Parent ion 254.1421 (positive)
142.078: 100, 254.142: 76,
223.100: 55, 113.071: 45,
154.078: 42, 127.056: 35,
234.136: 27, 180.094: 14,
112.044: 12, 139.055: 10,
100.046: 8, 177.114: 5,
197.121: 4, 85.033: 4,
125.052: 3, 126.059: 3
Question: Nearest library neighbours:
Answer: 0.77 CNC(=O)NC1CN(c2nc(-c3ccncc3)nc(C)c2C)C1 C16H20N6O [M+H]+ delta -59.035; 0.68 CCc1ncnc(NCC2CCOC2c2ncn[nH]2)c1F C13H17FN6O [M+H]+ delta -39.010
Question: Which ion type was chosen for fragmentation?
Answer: [M+H]+
Question: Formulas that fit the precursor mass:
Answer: C11H16FN5O (+3.7 ppm), C11H19N5S (-5.1 ppm), C11H24FNS2 (+5.5 ppm), C10H20FNO5 (+9.0 ppm); 12 CHNOPSFCl formulas within 10 ppm
Question: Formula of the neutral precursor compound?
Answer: C11H16FN5O
Question: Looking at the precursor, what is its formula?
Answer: C11H17FN5O+
Question: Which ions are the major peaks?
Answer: 223.100 C10H12FN4O+; 142.078 C6H9FN3+; 113.071 C5H9N2O+
Question: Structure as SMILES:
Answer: CCc1ncnc(N2CC(NC(=O)NC)C2)c1F
Question: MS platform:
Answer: Bruker timsTOF Pro 2
Question: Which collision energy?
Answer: 20/40/60 eV combined
Question: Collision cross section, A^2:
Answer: 155.9
